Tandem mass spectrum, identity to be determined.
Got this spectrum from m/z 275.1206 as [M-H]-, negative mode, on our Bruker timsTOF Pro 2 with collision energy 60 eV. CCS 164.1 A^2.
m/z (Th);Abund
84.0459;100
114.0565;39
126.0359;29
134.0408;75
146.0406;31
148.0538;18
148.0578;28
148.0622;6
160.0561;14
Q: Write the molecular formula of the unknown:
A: C15H17FN2O2
Q: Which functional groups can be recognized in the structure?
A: amide, benzene ring, indole, aryl fluoride
Q: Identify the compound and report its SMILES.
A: O=C(NCCc1c[nH]c2cc(F)ccc12)C1CCOC1
